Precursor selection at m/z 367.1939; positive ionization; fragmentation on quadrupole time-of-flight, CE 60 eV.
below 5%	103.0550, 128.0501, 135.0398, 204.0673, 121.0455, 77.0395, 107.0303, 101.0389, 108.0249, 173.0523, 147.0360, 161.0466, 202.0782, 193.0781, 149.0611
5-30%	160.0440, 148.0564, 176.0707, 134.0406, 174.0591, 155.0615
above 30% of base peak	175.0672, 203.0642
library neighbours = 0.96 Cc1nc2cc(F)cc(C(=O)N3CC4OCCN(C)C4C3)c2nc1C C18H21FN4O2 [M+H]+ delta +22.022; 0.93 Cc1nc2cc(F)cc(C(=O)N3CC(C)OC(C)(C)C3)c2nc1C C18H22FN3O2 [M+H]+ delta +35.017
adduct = [M+H]+
candidate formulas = C13H30N6O2S2 (-1.5 ppm), C21H23FN4O (+2.8 ppm), C13H27FN6O3S (+4.6 ppm), C16H29F2N2O3P (-4.8 ppm), C18H33ClFO2P (-6.7 ppm); 52 CHNOPSFCl formulas within 10 ppm
formula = C21H23FN4O
smiles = Cc1nc2cc(F)cc(C(=O)NCC(c3ccccc3)N(C)C)c2nc1C
